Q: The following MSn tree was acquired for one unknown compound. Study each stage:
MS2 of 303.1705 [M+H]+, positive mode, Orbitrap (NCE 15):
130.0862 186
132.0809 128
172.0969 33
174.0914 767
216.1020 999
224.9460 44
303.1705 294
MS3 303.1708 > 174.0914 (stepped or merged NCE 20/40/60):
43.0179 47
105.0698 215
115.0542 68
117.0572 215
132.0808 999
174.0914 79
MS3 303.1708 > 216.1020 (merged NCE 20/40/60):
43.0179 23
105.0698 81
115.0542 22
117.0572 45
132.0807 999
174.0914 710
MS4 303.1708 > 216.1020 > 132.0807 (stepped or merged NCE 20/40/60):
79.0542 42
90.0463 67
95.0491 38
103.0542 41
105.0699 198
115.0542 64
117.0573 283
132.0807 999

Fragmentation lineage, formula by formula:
C17H23N2O3+ -(C6H11NO2)-> C11H12NO+
C17H23N2O3+ -(C4H9NO)-> C13H14NO2+ -(C4H4O2)-> C9H10N+
Question: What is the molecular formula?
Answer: C17H22N2O3
Question: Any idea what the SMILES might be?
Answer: CC(=O)N1CCc2ccccc2C1CC(=O)N1CC(C)(O)C1
